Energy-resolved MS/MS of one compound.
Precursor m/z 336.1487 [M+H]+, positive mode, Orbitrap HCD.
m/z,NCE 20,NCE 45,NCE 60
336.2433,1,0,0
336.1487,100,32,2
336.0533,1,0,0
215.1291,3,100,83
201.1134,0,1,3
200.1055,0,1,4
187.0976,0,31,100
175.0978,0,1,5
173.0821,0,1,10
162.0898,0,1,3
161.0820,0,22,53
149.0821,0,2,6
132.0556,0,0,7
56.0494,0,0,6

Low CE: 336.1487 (C15H22N5O2S+) most intense. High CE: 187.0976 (C10H11N4+) most intense.
{"fragments": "215.1291 C12H15N4+; 187.0976 C10H11N4+; 161.0820 C8H9N4+", "formula": "C15H21N5O2S", "smiles": "Cn1ccc2c(N3CCCC(NS(=O)(=O)C4CC4)C3)ncnc21", "name": "N-(1-{7-methyl-7H-pyrrolo[2,3-d]pyrimidin-4-yl}piperidin-3-yl)cyclopropanesulfonamide"}
